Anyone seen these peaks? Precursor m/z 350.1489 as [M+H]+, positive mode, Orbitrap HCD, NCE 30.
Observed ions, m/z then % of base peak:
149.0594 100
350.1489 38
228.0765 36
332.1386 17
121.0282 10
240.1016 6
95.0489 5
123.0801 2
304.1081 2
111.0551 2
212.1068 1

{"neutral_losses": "H2O (water) to 332.1386", "formula": "C20H19N3O3", "rdbe": "13", "groups": "amide; benzene ring", "smiles": "c1cc(C)nnc1Oc1ccc(NC(=O)c2ccc(OCC)cc2)cc1"}
